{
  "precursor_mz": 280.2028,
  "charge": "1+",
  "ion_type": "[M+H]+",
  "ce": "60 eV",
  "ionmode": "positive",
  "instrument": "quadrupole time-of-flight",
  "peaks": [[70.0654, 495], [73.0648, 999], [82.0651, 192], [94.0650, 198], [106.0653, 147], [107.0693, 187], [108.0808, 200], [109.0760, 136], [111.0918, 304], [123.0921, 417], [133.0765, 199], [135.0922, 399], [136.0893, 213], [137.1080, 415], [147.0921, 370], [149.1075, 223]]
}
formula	C15H25N3O2
smiles	COC(C)(C)C(=O)N1CCCC1c1c(C)nn(C)c1C
